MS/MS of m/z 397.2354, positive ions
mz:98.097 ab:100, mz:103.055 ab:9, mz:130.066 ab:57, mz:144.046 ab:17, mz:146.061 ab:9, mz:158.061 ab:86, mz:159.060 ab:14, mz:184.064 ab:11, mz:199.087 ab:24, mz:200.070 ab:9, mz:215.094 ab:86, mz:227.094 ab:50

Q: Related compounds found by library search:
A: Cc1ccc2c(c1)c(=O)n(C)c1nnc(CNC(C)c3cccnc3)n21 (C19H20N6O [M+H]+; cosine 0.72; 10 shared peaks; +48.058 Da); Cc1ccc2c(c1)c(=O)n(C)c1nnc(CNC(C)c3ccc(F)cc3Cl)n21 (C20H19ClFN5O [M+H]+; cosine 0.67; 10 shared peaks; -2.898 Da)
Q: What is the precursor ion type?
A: [M+H]+
Q: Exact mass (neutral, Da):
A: 396.2274
Q: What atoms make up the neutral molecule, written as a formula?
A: C21H28N6O2
Q: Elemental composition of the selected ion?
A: C21H29N6O2+
Q: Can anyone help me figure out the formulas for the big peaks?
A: 227.094 C12H11N4O+; 215.094 C11H11N4O+; 98.097 C6H12N+
Q: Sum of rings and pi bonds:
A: 11
Q: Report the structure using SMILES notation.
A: CCNC(=O)C1(NCc2nnc3n(C)c(=O)c4cc(C)ccc4n23)CCCCC1
Q: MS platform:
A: Bruker timsTOF Pro 2
Q: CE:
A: 60 eV
Q: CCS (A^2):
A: 201.7
